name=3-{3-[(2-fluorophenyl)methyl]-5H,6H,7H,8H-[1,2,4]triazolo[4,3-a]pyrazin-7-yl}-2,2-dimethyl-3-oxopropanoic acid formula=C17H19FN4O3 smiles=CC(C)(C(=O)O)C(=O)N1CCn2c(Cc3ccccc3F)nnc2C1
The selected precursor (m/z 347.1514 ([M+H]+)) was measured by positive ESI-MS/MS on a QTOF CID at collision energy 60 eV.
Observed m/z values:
82.066: 9.5 [C5H8N+]
96.056: 10.0 [C4H6N3+]
109.045: 100.0 [C7H6F+]
136.056: 30.9
190.078: 28.9 [C10H9FN3+]
192.093: 9.6 [C10H11FN3+]
232.124: 10.8
233.120: 11.7 [C12H14FN4+]
Collision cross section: 177.9
